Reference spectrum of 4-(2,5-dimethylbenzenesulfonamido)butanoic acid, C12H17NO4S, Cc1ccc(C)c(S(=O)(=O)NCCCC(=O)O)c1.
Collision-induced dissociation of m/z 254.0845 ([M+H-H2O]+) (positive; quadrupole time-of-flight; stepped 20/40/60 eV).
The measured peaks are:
169.033: 9 = C8H9O2S+ | 105.070: 100 = C8H9+ | 103.055: 16 = C8H7+ | 79.054: 22
77.039: 30 = C6H5+
CCS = 154.4
